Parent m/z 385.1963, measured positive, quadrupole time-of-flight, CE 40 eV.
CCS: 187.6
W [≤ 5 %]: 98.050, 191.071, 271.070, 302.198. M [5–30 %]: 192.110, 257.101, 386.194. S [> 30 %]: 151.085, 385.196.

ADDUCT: [M+Na]+
FORMULA: C17H26N6O3
PRECURSOR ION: C17H26N6NaO3+
FRAGMENTS: 257.101 C11H14N4NaO2+; 192.110 C8H15N3NaO+; 151.085 C6H12N2NaO+
SMILES: CN1CCC(N(C)C(=O)NC2CCCN(c3nccn(C)c3=O)C2)C1=O
